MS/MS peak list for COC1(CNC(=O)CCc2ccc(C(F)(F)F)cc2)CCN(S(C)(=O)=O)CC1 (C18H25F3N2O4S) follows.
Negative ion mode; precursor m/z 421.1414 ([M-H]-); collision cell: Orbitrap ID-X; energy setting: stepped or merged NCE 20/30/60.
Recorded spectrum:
78.9854 = 100; 93.9963 = 91; 421.1410 = 82; 389.1149 = 46; 63.9619 = 42; 216.0635 = 21; 189.0698 = 16; 41.9980 = 11
